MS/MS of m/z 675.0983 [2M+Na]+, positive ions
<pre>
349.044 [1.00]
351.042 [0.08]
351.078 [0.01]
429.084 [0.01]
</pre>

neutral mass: 326.0537
formula: C14H12F2N2O3S
precursor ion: C28H24F4N4NaO6S2+
instrument: Bruker timsTOF Pro 2
collision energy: 40 eV
ccs: 236.6
